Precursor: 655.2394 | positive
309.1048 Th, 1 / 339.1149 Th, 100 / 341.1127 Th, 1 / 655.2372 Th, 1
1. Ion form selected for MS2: [2M+Na]+
2. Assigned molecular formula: C17H20N2O2S
3. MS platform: Bruker timsTOF Pro 2
4. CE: stepped 20/40/60 eV
5. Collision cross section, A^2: 255.3
